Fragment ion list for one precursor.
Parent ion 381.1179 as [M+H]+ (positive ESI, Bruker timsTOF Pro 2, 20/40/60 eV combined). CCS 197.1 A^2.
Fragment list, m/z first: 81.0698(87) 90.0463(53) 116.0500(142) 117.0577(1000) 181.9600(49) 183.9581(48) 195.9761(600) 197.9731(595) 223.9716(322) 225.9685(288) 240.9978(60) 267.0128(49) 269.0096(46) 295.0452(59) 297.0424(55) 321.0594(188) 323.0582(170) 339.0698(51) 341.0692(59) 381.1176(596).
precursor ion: C18H26BrN2O2+
formula: C18H25BrN2O2
rdbe: 7
groups: amide; pyridine; aryl bromide
smiles: CC(C)OC1CC(NC(=O)C2(c3cncc(Br)c3)CC2)C1(C)C
